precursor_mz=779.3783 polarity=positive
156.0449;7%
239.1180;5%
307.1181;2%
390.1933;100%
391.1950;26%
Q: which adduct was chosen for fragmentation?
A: [2M+H]+
Q: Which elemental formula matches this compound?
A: C22H23N5O2
Q: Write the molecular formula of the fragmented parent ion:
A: C44H47N10O4+
Q: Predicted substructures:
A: amide, benzene ring, pyridine, piperidine
Q: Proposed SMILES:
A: c1ncc(C(=O)N2CCCC(n3ncc(N4CCC4)cc3=O)C2)c2ccccc12
Q: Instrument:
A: Bruker timsTOF Pro 2
Q: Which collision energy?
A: 20/40/60 eV combined
Q: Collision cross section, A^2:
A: 281.6
